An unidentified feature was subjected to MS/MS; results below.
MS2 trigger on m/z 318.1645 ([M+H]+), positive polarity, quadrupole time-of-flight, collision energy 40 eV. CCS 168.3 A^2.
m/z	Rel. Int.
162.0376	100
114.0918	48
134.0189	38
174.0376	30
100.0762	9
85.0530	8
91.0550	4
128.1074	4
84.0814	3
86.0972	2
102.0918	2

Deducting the [M+H]+ adduct from the precursor gives 318.1645 - 1.0073 = 317.1572 Da.
There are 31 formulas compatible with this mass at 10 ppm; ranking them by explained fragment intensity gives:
C17H23N3OS +3.3 ppm, 94%
C11H22F3N3O4 +3.1 ppm, 79%
C10H20FN9S +8.1 ppm, 57%
best_formula=C17H23N3OS ppm_error=+3.3 rdbe=8
MS2 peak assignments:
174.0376 C10H8NS+, loss of C7H16N2O
162.0376 C9H8NS+, loss of C8H16N2O
114.0918 C6H12NO+, loss of C11H12N2S
100.0762 C5H10NO+, loss of C12H14N2S; methylene-morpholinium
85.0530 C4H7NO+, loss of C13H17N2S
Assign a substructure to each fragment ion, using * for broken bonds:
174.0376 *Cc1nc(-c2ccccc2)cs1
162.0376 *c1nc(-c2ccccc2)cs1
114.0918 *C1CN(CC)CCO1
85.0530 *C1CN(*)CCO1
The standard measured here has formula C17H23N3OS and structure CCN1CCOC(CNCc2nc(-c3ccccc3)cs2)C1.
